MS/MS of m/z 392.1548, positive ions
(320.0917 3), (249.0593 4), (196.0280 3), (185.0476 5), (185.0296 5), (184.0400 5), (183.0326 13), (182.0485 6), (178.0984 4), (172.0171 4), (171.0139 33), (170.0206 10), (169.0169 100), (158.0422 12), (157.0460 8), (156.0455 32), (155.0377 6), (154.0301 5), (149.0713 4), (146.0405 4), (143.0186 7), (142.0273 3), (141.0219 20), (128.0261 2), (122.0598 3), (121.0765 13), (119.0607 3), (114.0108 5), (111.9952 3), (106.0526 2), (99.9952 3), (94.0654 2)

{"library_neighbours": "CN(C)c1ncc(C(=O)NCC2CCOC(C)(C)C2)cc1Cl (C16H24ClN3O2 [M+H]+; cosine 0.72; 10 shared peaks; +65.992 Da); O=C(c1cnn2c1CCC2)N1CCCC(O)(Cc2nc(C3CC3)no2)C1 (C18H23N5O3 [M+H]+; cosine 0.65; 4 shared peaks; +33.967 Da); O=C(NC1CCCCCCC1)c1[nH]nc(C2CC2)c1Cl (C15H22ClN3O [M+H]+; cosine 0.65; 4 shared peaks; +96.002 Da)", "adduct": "[M+H]+", "neutral_mass": "391.1463", "candidate_formulas": "C12H30ClN5O3S2 (-0.9 ppm), C18H28ClFNO3P (-1.1 ppm), C20H23ClFN3O2 (+3.2 ppm); 109 CHNOPSFCl formulas within 10 ppm", "formula": "C20H23ClFN3O2", "precursor_ion": "C20H24ClFN3O2+", "fragments": "182.0485 C8H9ClN3+; 169.0169 C7H6ClN2O+; 141.0219 C6H6ClN2+; 121.0765 C7H9N2+; 114.0108 C5H5ClN+", "smiles": "CN(C)c1ncc(C(=O)N2CC(c3cccc(F)c3)OCC2(C)C)cc1Cl", "name": "3-chloro-5-[2-(3-fluorophenyl)-5,5-dimethylmorpholine-4-carbonyl]-N,N-dimethylpyridin-2-amine", "instrument": "Bruker timsTOF Pro 2", "collision_energy": "60 eV", "ccs": "188.0"}
